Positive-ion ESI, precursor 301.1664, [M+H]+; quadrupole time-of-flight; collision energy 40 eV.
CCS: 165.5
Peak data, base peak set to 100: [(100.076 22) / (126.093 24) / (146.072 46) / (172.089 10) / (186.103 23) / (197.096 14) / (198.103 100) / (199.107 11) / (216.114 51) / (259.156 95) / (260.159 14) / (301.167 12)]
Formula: C16H20N4O2
Smiles: C1C2C(CCN1c1nc(C)ccc1C#N)OCCN2C(C)=O
Name: 2-{4-acetyl-octahydro-2H-pyrido[4,3-b][1,4]oxazin-6-yl}-6-methylpyridine-3-carbonitrile
